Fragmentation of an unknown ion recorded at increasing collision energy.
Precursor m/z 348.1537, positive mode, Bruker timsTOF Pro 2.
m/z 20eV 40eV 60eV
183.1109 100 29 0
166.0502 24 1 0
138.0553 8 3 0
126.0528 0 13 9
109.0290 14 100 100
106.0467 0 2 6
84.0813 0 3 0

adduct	[M+H]+
fragments	183.1109 C7H14F3N2+, 166.0502 C8H8NO3+, 126.0528 C4H7F3N+
formula	C15H20F3N3O3
smiles	Cc1occc1C(=O)NCC(=O)N1CCN(CC(F)(F)F)C(C)C1
